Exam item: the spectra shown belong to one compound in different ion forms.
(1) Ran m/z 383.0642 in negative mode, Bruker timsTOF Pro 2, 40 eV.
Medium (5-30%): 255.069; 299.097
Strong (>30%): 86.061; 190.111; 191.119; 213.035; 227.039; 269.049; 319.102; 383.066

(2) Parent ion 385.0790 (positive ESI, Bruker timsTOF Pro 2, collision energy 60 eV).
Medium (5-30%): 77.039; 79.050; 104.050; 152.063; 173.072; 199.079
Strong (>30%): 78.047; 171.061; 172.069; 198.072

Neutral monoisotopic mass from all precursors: 384.0715 from 383.0642 as [M-H]-; 384.0717 from 385.0790 as [M+H]+.
Formula	C17H18ClFN2O3S
Fragments	from the [M+H]+ precursor, 104.050 C7H6N+, 78.047 C6H6+, 77.039 C6H5+
Smiles	N(c1cccc(CN(CC)C(C)=O)c1)S(=O)(=O)c1cccc(Cl)c1F
